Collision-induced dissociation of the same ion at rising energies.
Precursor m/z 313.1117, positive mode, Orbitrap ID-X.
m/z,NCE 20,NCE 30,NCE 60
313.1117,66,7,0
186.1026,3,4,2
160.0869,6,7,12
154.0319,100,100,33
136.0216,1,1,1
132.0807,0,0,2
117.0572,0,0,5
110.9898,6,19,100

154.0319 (C7H8NOS+) rules the low-energy spectrum, and 110.9898 (C5H3OS+) rules the high-energy one.
Adduct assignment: [M+H]+. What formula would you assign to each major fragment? 160.0869 C9H10N3+; 154.0319 C7H8NOS+; 110.9898 C5H3OS+. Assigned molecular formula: C16H16N4OS. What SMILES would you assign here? Cc1cc(-c2cccnc2)nn1CCNC(=O)c1ccsc1.
